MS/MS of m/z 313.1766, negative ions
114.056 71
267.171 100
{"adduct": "[M+HCOO]-", "formula": "C14H24N2O3", "groups": "carboxylic acid; urea", "smiles": "C1CCCC(C(C)NC(=O)NC2CC(C(=O)O)C2)C1", "instrument": "Orbitrap ID-X", "collision_energy": "20% (normalized)"}
